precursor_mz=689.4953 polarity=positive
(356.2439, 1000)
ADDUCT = [2M+Na]+
NEUTRAL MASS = 333.2529
FORMULA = C18H31N5O
INSTRUMENT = Bruker timsTOF Pro 2
COLLISION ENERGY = 20 eV
CCS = 256.6
